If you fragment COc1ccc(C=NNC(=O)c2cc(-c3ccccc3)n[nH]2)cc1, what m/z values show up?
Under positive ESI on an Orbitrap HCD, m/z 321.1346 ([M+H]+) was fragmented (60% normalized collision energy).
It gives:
tall (over 30%): 189.066
medium (5 to 30%): 95.049 / 115.054 / 116.049 / 134.060 / 151.086 / 171.055
short (up to 5%): 125.059
